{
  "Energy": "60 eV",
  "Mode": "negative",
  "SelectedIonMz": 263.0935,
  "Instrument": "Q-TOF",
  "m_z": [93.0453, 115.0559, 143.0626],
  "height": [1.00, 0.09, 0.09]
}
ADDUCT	[M-H]-
NEUTRAL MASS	264.1011
FORMULA	C15H12N4O
FRAGMENTS	143.0626 C9H7N2-, 93.0453 C5H5N2-
SMILES	c1cccc(-c2n[nH]cc2C(=O)Nc2ccncc2)c1
NAME	3-phenyl-N-(pyridin-4-yl)-1H-pyrazole-4-carboxamide
